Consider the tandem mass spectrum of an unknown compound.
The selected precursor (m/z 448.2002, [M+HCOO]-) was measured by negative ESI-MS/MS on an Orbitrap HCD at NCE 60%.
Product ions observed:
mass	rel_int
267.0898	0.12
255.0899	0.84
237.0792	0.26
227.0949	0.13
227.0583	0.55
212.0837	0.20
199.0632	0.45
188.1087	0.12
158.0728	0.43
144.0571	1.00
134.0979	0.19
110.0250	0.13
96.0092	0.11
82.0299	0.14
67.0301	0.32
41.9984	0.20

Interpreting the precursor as [M+HCOO]- gives M = 448.2002 - 44.9982, i.e. 403.2020 Da.
5 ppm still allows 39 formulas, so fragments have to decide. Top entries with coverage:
C20H26FN5O3 +0.1 ppm, 100%
C14H27FN9O2P +2.6 ppm, 91%
C23H25N5O2 +2.9 ppm, 100%
Candidate C23H25N5O2 preferred (+2.9 ppm, RDBE 14); candidates such as C20H26FN5O3 achieve the same coverage only with more heteroatom kinds.
Fragment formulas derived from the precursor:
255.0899 C13H11N4O2-, loss of C11H15NO2
237.0792 C13H9N4O-, loss of C11H17NO3
212.0837 C12H10N3O-, loss of C12H16N2O3
199.0632 C10H7N4O-, loss of C14H19NO3
158.0728 C9H8N3-, loss of C15H18N2O4
144.0571 C8H6N3-, loss of C16H20N2O4
134.0979 C9H12N-, loss of C15H14N4O4
67.0301 C3H3N2-, loss of C21H23N3O4
41.9984 CNO-, loss of C23H26N4O3; cyanate
Putative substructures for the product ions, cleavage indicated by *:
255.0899 *C(=O)CC(*)C(=O)NCc1ccnc(-n2ccnc2)c1
199.0632 *C(=O)NCc1ccnc(-n2ccnc2)c1
158.0728 *Cc1ccnc(-n2ccnc2)c1
144.0571 *c1ccnc(-n2ccnc2)c1
Pretty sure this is Cc1cc(C)c(N2CC(C(=O)NCc3ccnc(-n4ccnc4)c3)CC2=O)c(C)c1 - formula checks out as C23H25N5O2.
Note: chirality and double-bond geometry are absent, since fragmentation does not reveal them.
